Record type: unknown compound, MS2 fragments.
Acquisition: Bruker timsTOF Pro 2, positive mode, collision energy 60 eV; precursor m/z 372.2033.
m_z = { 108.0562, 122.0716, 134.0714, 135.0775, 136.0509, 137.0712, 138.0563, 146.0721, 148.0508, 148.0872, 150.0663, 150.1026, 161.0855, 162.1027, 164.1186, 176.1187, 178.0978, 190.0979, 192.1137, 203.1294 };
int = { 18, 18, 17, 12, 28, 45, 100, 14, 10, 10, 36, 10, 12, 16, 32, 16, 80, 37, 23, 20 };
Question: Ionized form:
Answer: [M+H]+
Question: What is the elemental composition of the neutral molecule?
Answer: C19H25N5O3
Question: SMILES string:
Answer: c1cc(C2CN(C(=O)c3cc(C(C)C)on3)CCO2)nc(N2CCCC2)n1
